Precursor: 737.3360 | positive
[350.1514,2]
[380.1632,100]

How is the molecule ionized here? [2M+Na]+
What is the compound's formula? C24H23NO2
Q: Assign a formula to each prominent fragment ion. 380.1632 C24H23NNaO2+
RDB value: 14
Structure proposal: O=C(CC1OCCc2ccccc21)Nc1ccccc1Cc1ccccc1
Instrument: Bruker timsTOF Pro 2
Energy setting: 60 eV
Collision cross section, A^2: 264.0
